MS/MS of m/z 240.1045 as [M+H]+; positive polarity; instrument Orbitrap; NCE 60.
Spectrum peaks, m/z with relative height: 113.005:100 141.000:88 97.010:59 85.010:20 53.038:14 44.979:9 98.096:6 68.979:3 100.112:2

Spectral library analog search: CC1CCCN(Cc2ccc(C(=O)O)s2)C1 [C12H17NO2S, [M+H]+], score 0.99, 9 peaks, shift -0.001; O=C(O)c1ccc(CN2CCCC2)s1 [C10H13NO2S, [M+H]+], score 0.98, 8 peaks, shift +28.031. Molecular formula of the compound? C12H17NO2S. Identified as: 5-[(2-methylpiperidin-1-yl)methyl]thiophene-2-carboxylic acid. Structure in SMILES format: c1(C(=O)O)ccc(CN2CCCCC2C)s1.
